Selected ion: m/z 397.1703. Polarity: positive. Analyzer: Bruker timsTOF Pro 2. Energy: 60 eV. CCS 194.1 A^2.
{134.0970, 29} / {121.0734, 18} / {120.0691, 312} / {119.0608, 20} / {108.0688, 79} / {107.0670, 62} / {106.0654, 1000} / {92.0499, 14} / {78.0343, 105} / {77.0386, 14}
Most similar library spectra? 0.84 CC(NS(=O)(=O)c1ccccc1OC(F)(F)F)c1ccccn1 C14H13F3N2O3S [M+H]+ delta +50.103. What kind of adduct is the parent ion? [M+H]+. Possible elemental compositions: C15H23F3N4O5 (+2.4 ppm), C21H24N4O2S (+2.6 ppm), C15H29ClN4O4S (+8.1 ppm); 120 CHNOPSFCl formulas within 10 ppm. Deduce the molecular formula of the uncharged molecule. C21H24N4O2S. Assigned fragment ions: 120.0691 C7H8N2+, 108.0688 C6H8N2+, 106.0654 C7H8N+, 78.0343 C5H4N+. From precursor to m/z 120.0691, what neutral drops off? C14H17N2O2S. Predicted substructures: aniline nitrogen, sulfonamide, benzene ring, pyridine. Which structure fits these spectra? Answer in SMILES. CCN(c1ccccc1)S(=O)(=O)c1ccc(N(C)CCc2ccccn2)nc1.
